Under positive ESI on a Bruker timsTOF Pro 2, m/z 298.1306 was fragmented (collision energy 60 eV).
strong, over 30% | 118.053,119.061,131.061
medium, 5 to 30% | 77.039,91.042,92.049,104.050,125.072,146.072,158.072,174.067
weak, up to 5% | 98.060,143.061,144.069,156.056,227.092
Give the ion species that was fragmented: [M+H]+. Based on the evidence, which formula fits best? C15H15N5O2. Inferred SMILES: CN1CC(c2nc(Cn3cnc4ccccc43)no2)CC1=O.
